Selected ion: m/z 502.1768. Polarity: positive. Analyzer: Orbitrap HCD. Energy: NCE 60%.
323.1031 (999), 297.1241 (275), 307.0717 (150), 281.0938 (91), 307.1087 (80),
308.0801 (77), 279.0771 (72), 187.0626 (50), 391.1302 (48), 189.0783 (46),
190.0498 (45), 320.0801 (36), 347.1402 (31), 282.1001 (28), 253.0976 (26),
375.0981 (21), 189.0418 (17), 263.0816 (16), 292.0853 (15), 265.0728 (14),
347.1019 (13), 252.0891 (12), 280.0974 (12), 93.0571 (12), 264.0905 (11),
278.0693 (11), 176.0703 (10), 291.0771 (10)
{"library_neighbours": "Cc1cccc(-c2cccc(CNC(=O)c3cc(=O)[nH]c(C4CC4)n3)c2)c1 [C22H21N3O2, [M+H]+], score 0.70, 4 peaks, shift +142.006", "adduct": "[M+H]+", "candidate_formulas": "C28H24FN3O5 (-0.9 ppm), C20H26ClF2N7O4 (-1.5 ppm), C16H35F3N3O5PS2 (-2.5 ppm), C25H25F2N3O6 (-3.2 ppm); 183 CHNOPSFCl formulas within 5 ppm", "formula": "C28H24FN3O5", "smiles": "COc1cc2nccc(Oc3ccc(NC(=O)C4(C(=O)Nc5ccc(F)cc5)CC4)cc3)c2cc1OC", "name": "Cabozantinib"}
